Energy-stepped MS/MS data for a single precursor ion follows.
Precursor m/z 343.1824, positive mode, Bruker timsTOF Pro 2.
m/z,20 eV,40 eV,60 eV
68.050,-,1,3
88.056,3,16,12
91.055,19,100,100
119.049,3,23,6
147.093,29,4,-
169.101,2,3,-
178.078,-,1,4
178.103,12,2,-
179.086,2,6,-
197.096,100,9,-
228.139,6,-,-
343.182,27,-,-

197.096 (C14H13O+) is most intense at low collision energy but is overtaken by 91.055 (C7H7+) at high collision energy.
Question: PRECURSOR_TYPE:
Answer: [M+H]+
Question: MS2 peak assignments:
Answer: 197.096 C14H13O+; 178.103 C11H13FN+; 147.093 C6H12FN2O+; 119.049 C8H7O+; 91.055 C7H7+; 88.056 C4H7FN+
Question: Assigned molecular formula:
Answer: C20H23FN2O2
Question: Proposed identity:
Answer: (2R,4S)-N-{[2-(benzyloxy)phenyl]methyl}-4-fluoro-N-methylpyrrolidine-2-carboxamide
Question: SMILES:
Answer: CN(Cc1ccccc1OCc1ccccc1)C(=O)C1CC(F)CN1
